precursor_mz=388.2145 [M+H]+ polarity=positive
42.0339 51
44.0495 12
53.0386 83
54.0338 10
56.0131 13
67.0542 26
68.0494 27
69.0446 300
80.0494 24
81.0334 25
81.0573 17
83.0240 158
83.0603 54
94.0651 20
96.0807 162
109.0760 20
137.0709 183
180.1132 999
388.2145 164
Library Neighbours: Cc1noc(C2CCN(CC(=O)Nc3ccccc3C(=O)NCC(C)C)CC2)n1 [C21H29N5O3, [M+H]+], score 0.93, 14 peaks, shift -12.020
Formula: C20H26FN5O2
Fragments: 180.1132 C9H14N3O+, 137.0709 C7H9N2O+, 96.0807 C6H10N+, 83.0603 C4H7N2+, 83.0240 C3H3N2O+, 69.0446 C3H5N2+, 53.0386 C4H5+, 42.0339 C2H4N+
Smiles: Cc1noc(C2CCN(CC(=O)N3CCN(c4ccccc4F)CC3)CC2)n1
Instrument: Orbitrap ID-X, MSn scans merged into one pseudo-MS2
Collision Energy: stepped or merged NCE 20/30/40/60
